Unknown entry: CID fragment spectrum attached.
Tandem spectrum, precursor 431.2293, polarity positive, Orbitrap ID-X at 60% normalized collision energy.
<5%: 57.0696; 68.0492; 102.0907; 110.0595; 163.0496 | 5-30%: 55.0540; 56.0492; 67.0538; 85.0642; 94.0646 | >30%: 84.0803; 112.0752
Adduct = [M+H]+
Formula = C22H30N4O5
Smiles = CCOc1ccc(-c2noc(N3CCC(C(=O)NCC4CCCO4)CC3)n2)cc1OC
Name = 1-[3-(4-ETHOXY-3-METHOXYPHENYL)-1,2,4-OXADIAZOL-5-YL]-N-[(OXOLAN-2-YL)METHYL]PIPERIDINE-4-CARBOXAMIDE
